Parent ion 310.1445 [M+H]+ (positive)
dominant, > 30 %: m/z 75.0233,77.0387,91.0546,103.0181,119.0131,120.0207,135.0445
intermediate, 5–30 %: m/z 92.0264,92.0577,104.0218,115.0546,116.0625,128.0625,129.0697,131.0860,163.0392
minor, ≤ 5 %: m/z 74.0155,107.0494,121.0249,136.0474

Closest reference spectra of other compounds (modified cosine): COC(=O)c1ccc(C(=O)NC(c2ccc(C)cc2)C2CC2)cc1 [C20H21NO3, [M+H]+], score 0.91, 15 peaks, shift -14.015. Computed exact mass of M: 309.1365. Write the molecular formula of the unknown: C19H19NO3. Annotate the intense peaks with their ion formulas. 135.0445 C8H7O2+, 120.0207 C7H4O2+, 119.0131 C7H3O2+, 116.0625 C9H8+, 103.0181 C7H3O+, 91.0546 C7H7+, 77.0387 C6H5+, 75.0233 C6H3+. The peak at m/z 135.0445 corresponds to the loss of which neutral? C11H13NO. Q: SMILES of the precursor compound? c1cccc(C(NC(=O)c2ccc(C(=O)OC)cc2)C2CC2)c1. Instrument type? Bruker timsTOF Pro 2. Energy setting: 60 eV. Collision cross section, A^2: 177.8.
